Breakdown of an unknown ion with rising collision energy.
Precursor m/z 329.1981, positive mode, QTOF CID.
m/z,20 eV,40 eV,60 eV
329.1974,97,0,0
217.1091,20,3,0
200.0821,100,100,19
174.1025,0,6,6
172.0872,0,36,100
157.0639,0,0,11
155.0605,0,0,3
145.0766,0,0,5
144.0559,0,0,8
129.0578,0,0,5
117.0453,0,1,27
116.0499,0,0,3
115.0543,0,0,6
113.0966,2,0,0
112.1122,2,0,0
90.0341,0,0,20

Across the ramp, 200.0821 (C11H10N3O+) is the base peak at the low end and 172.0872 (C10H10N3+) at the high end.
What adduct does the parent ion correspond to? [M+H]+
What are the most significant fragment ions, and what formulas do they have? 217.1091 C11H13N4O+; 200.0821 C11H10N3O+; 172.0872 C10H10N3+; 157.0639 C11H9O+; 90.0341 C6H4N+
State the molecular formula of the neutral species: C18H24N4O2
What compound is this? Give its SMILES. CCc1nc(-c2ccc(C(=O)NCC3(C)CCCCO3)cc2)n[nH]1
Proposed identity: 4-(5-ethyl-1H-1,2,4-triazol-3-yl)-N-[(2-methyloxan-2-yl)methyl]benzamide
